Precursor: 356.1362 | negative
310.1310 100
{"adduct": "[M+HCOO]-", "neutral_mass": "311.1382", "formula": "C16H17N5O2", "precursor_ion": "C17H18N5O4-", "fragments": "310.1310 C16H16N5O2-", "smiles": "O=C(Cn1cnc2c(cnn2C)c1=O)Nc1ccc(C)c(C)c1", "instrument": "Orbitrap ID-X", "collision_energy": "NCE 15"}
